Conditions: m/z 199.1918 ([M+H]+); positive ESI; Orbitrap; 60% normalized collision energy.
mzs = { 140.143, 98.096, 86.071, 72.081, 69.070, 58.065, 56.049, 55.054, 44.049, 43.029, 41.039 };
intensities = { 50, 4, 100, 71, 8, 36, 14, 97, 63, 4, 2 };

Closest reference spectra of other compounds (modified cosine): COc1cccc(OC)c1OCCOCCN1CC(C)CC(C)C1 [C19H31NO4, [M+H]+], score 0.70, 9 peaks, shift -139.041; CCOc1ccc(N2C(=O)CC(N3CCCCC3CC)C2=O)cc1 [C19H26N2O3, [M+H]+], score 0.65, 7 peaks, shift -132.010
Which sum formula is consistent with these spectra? C10H22N4
Identify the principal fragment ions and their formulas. 86.071 C3H8N3+, 72.081 C4H10N+, 55.054 C4H7+
Which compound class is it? Guanidines
Substructures: tertiary amine, guanidine, long alkyl chain
Putative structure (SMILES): NC(N)=NCCN1CCCCCCC1
Name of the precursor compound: guanethidine sulfate
